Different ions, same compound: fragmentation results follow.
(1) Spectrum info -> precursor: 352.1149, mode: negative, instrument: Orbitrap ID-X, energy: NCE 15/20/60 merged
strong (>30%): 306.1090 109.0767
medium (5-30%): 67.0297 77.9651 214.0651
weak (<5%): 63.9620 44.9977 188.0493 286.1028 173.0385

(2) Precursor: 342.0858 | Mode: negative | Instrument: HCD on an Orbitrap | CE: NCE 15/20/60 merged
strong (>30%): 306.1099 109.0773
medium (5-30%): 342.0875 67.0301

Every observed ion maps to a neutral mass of 307.1167 from 352.1149 as [M+HCOO]-; 307.1164 from 342.0858 as [M+Cl]-.
formula: C12H19F2N3O2S
fragments: from the [M+HCOO]- precursor, 306.1090 C12H18F2N3O2S-; 214.0651 C8H12N3O2S-; 109.0767 C6H9N2-; 77.9651 NO2S-; 67.0297 C3H3N2-
name: N-(4,4-difluorocyclohexyl)-1-(propan-2-yl)-1H-pyrazole-4-sulfonamide
smiles: CC(C)n1cc(S(=O)(=O)NC2CCC(F)(F)CC2)cn1
